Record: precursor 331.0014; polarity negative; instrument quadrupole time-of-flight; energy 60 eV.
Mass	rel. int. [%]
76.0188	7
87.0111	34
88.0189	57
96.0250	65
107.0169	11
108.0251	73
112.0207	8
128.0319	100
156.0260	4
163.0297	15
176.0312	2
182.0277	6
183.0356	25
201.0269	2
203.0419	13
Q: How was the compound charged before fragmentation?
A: [M-H]-
Q: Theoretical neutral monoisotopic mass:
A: 332.0079
Q: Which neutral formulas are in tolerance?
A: C12H7F3N2O4S (+2.5 ppm), C10H12F3O5PS (-2.5 ppm), C11H9ClF4O5 (+3.7 ppm), C12H10ClF5OS (+7.7 ppm), C9H9Cl2F3N4O2 (+9.7 ppm); 122 CHNOPSFCl formulas within 10 ppm
Q: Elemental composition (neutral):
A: C12H7F3N2O4S
Q: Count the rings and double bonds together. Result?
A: 9
Q: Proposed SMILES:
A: O=C(O)c1cc(NS(=O)(=O)c2cncc(F)c2)c(F)cc1F
